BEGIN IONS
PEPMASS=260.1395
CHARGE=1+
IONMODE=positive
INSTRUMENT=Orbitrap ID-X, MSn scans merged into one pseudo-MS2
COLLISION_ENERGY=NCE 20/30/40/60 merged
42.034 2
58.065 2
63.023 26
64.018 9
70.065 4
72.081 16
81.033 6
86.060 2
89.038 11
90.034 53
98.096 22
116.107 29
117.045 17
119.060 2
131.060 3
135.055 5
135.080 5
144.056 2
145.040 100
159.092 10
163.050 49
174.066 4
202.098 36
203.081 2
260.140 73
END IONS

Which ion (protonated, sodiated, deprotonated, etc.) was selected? [M+H]+. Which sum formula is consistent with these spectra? C14H17N3O2. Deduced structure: C1COC(C)CN(C(=O)c2n[nH]c3ccccc23)C1.
